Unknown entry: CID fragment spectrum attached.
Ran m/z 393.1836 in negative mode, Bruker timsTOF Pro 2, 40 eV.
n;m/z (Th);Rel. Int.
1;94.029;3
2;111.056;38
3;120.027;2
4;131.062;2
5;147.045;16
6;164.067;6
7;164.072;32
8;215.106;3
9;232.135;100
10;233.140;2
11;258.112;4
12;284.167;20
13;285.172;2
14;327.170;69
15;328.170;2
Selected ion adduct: [M+HCOO]-. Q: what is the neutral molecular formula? C19H25FN2O3. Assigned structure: NC(=O)C1CC(F)CN1C(=O)CCc1cccc(OC2CCCC2)c1.
